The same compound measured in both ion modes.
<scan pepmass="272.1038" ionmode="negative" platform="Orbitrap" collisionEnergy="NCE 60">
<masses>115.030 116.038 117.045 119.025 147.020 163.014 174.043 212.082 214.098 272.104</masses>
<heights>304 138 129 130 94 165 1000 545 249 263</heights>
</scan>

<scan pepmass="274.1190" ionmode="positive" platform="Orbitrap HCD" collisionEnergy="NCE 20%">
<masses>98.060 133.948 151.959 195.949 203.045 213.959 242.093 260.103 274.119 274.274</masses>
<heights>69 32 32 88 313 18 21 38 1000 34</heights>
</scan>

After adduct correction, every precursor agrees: 273.1111 from 272.1038 as [M-H]-, 273.1117 from 274.1190 as [M+H]+.
FORMULA	C14H15N3O3
FRAGMENTS	from the [M-H]- precursor, 214.098 C12H12N3O-; 212.082 C12H10N3O-; 174.043 C9H6N2O2-; 116.038 C7H4N2-; 115.030 C7H3N2-
SMILES	COC(=O)c1n[nH]c2ccc(C(=O)N3CCCC3)cc12
